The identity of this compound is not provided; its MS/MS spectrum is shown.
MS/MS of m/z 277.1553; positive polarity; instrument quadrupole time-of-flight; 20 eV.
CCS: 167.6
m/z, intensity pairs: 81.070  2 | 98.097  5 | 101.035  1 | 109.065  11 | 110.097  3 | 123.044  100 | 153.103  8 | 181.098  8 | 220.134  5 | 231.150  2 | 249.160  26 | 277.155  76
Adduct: [M+H]+
Formula: C15H20N2O3
Smiles: N1C(=O)CN(C(=O)c2cc(C)c(C)o2)C2CCCCC12
